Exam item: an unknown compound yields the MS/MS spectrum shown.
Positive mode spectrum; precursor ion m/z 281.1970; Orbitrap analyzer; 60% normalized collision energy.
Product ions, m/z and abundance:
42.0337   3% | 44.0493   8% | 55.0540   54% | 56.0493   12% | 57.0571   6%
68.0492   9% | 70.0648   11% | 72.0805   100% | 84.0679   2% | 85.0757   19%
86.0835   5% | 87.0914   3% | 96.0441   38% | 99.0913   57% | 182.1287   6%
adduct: [M+H]+
neutral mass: 280.1899
fragments: 99.0913 C5H11N2+; 96.0441 C5H6NO+; 85.0757 C4H9N2+; 72.0805 C4H10N+; 55.0540 C4H7+
formula: C14H24N4O2
groups: amide; primary amine; tertiary amine; piperazine
smiles: N1(Cc2cc(C)no2)CCN(C(=O)C(N)C(C)C)CC1
